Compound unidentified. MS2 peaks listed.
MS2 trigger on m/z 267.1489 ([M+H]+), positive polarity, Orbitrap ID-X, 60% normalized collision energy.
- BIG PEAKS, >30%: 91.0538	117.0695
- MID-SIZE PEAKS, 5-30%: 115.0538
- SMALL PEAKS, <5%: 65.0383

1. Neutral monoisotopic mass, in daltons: 266.1419
2. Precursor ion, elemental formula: C17H19N2O+
3. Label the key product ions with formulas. 117.0695 C9H9+, 115.0538 C9H7+, 91.0538 C7H7+
4. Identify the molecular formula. C17H18N2O
5. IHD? 10
6. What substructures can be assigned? urea, benzene ring
7. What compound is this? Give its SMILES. O=C(NCc1ccccc1)NC1Cc2ccccc2C1
